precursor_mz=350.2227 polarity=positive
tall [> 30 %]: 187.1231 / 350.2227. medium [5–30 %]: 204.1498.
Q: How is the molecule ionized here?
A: [M+H]+
Q: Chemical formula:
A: C22H27N3O
Q: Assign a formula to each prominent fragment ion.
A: 204.1498 C12H18N3+, 187.1231 C12H15N2+
Q: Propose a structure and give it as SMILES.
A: C(CCC(=O)NC(CC(C)C)c1nc2ccccc2[nH]1)c1ccccc1
Q: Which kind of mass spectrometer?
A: Orbitrap ID-X
Q: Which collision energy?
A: NCE 20
